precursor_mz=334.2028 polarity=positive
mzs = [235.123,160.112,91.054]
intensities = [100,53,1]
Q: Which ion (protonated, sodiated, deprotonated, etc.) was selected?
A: [M+H]+
Q: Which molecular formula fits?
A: C20H23N5
Q: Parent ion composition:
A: C20H24N5+
Q: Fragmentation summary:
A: 160.112 C11H14N+
Q: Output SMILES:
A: CCC(C)(N=Cc1ccccc1)c1nnnn1-c1c(C)cccc1C
Q: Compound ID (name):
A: N-benzylidene-N-{1-[1-(2,6-dimethylphenyl)-1H-tetraazol-5-yl]-1-methylpropyl}amine
Q: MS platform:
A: Orbitrap ID-X
Q: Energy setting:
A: NCE 20
